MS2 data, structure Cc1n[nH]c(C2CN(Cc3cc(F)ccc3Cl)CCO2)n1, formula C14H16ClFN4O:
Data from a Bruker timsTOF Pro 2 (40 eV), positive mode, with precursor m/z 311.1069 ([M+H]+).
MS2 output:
30-100%: 143.0062 [C7H5ClF+]
5-30%: 137.0824 [C6H9N4+] 186.0483 [C9H10ClFN+]
0-5%: 110.0714 [C5H8N3+] 157.0217 [C8H7ClF+] 214.0436 [C10H10ClFNO+]
Ion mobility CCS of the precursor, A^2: 164.1
